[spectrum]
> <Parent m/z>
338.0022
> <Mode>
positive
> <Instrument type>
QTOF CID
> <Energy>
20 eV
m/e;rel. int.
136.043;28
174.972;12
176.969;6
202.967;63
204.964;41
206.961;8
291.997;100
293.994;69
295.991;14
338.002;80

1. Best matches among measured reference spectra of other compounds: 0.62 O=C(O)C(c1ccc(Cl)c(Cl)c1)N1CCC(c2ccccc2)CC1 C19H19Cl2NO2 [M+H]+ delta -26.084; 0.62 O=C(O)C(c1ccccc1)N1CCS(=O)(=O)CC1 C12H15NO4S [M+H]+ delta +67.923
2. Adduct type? [M+H]+
3. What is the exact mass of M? 336.9942
4. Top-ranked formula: C12H13Cl2NO4S
5. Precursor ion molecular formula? C12H14Cl2NO4S+
6. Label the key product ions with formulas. 291.997 C11H12Cl2NO2S+, 202.967 C8H5Cl2O2+, 174.972 C7H5Cl2O+, 136.043 C4H10NO2S+
7. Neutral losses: CH2O2 (formic acid (or H2O + CO)) to 291.997
8. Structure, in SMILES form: C1CN(C(C(=O)O)c2cccc(Cl)c2Cl)CCS1(=O)=O
9. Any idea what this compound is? 2-(2,3-dichlorophenyl)-2-(1,1-dioxo-1lambda6-thiomorpholin-4-yl)acetic acid
